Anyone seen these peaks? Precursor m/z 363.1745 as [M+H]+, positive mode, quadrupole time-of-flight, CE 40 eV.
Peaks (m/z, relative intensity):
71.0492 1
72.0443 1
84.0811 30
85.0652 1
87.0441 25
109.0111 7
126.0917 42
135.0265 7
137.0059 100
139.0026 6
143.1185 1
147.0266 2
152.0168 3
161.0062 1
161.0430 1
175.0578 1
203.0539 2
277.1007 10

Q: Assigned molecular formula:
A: C19H26N2O3S
Q: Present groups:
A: amide, thioether, benzene ring, piperidine
Q: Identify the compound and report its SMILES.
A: CC(=O)N1CCC(NC(=O)c2ccccc2SCC2CCCO2)CC1
Q: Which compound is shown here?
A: N-(1-acetylpiperidin-4-yl)-2-{[(oxolan-2-yl)methyl]sulfanyl}benzamide
